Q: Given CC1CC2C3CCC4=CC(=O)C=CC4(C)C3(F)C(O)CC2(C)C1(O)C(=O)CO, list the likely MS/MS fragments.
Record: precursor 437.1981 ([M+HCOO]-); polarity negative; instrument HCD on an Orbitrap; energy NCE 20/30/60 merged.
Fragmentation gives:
INTENSE, 30-100%	361.1807
MODERATE, 5-30%	44.9978, 277.0862, 291.1020, 292.1098, 307.1330, 310.1201, 325.1436, 345.1495
FAINT, 0-5%	186.0681, 265.1228, 279.1019, 293.1176, 437.1970
